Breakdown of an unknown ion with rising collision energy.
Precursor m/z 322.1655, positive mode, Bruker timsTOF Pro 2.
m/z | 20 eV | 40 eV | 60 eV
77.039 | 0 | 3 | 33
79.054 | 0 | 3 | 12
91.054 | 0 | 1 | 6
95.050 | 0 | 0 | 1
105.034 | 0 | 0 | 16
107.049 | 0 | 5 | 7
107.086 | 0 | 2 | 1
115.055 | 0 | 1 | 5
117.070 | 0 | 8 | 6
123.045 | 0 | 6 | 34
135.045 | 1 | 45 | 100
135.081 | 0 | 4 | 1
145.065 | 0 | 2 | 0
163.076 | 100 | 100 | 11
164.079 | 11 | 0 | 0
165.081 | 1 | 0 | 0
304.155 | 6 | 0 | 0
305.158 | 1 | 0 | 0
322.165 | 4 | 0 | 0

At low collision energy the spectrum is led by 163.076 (C10H11O2+); at high energy, 135.045 (C8H7O2+) takes over.
ADDUCT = [M+H]+
FRAGMENTS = 163.076 C10H11O2+; 135.045 C8H7O2+; 123.045 C7H7O2+; 105.034 C7H5O+; 79.054 C6H7+; 77.039 C6H5+
FORMULA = C17H23NO5
NAME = 4-{[(3,4-dihydro-2H-1,5-benzodioxepin-7-yl)methyl]carbamoyl}-3,3-dimethylbutanoic acid
SMILES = CC(C)(CC(=O)O)CC(=O)NCc1ccc2c(c1)OCCCO2
